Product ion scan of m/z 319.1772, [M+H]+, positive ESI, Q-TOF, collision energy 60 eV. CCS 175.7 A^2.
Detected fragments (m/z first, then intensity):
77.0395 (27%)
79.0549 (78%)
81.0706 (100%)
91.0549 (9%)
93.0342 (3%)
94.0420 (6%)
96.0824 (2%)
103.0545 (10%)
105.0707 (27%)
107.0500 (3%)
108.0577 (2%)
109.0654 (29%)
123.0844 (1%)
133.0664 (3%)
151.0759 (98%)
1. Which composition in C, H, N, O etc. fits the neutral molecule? C16H22N4O3
2. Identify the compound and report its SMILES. Cc1oc(C(C)C)cc1C(=O)N1CCOC(Cn2ccnn2)C1
